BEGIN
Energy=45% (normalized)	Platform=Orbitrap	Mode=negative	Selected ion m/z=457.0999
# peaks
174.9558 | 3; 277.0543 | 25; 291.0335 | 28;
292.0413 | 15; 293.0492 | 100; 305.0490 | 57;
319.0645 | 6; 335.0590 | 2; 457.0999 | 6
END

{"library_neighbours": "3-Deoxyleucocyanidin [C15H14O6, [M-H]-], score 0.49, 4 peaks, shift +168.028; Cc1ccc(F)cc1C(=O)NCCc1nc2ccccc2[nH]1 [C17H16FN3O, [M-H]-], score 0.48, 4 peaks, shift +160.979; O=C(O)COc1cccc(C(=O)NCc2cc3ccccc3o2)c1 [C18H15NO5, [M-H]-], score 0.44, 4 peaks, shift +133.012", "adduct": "[M-H]-", "formula": "C21H22N4O4S2", "fragments": "319.0645 C17H11N4OS-, 305.0490 C16H9N4OS-, 293.0492 C15H9N4OS-, 291.0335 C15H7N4OS-", "rdbe": "13", "smiles": "CC(C)(C)S(=O)(=O)c1cc2c(Nc3ccc4scnc4c3)ncnc2cc1OCCO", "name": "RIP2 kinase inhibitor 1"}
